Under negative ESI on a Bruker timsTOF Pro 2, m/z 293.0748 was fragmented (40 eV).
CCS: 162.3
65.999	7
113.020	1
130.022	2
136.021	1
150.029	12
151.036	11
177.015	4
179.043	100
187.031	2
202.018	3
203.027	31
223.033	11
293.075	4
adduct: [M-H]-
formula: C14H12F2N2O3
fragments: 223.033 C10H5F2N2O2-, 179.043 C9H5F2N2-
groups: ester, benzene ring, pyrazole, aryl fluoride
name: oxolan-3-yl 3-(2,6-difluorophenyl)-1H-pyrazole-4-carboxylate
smiles: O=C(OC1CCOC1)c1c[nH]nc1-c1c(F)cccc1F
